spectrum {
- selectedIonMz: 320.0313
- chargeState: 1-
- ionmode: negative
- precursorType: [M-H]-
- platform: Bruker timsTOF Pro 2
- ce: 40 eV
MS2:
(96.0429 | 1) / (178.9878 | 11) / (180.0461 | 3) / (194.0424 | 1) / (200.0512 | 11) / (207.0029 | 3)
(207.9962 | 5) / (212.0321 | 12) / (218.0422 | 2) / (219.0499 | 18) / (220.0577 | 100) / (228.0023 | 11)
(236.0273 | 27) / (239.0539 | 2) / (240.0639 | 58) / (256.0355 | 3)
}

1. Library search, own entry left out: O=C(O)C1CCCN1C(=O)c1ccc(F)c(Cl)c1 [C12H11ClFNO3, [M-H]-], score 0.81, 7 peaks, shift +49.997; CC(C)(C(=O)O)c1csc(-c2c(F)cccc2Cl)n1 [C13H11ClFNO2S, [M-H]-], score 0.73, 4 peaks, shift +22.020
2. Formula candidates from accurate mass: C9H12F4NO5P (-1.1 ppm), C13H11ClF3NO3 (+1.9 ppm), C15H12ClNO5 (-5.7 ppm), C11H8ClF4N5 (-5.8 ppm), C12H13ClFNO6 (-9.2 ppm); 84 CHNOPSFCl formulas within 10 ppm
3. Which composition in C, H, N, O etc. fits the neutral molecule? C13H11ClF3NO3
4. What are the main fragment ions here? 240.0639 C12H9F3NO-, 236.0273 C12H8ClFNO-, 220.0577 C12H8F2NO-
5. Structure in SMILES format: O=C(O)C1CCCN1C(=O)c1cc(Cl)cc(C(F)(F)F)c1
6. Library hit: 1-[3-chloro-5-(trifluoromethyl)benzoyl]pyrrolidine-2-carboxylic acid
